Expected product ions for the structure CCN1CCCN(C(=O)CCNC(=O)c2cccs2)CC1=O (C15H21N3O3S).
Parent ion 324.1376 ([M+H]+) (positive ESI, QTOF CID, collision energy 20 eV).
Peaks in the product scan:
strong (>30%): 143.1183 182.0277
medium (5-30%): 110.9900 115.1233 140.0168 197.1289 324.1379
weak (<5%): 184.0238
CCS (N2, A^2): 175.3
